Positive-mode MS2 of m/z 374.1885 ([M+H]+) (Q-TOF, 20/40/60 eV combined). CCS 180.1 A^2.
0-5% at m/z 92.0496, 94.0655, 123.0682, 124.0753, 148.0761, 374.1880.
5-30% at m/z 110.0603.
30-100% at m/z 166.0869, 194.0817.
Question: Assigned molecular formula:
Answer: C20H24FN3O3
Question: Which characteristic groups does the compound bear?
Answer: amide, alcohol, aniline nitrogen, benzene ring, pyridine, piperazine, aryl fluoride
Question: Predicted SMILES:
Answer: Cc1ccn(CC(C)(O)C(=O)N2CCN(c3ccccc3F)CC2)c(=O)c1
Question: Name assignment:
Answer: 1-{3-[4-(2-fluorophenyl)piperazin-1-yl]-2-hydroxy-2-methyl-3-oxopropyl}-4-methyl-1,2-dihydropyridin-2-one
